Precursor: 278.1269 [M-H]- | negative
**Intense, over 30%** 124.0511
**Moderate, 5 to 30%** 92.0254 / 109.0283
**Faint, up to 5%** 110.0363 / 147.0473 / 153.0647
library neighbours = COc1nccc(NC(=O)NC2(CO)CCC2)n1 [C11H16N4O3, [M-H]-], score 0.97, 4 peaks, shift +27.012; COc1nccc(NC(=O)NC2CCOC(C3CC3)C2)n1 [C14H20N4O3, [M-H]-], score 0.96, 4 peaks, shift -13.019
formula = C12H17N5O3
smiles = COc1nccc(NC(=O)NC2CCCCNC2=O)n1
instrument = Bruker timsTOF Pro 2
collision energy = 40 eV
ccs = 166.9
